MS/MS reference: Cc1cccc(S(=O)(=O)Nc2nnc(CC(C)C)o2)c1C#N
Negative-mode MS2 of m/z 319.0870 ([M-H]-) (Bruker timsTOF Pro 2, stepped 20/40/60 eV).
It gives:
103.9686 5
116.0510 51 C8H6N-
132.0457 14
155.0497 3
156.0571 45
180.0127 39 C8H6NO2S-
220.0189 100 C9H6N3O2S-
255.1252 6
319.0877 68 C14H15N4O3S-
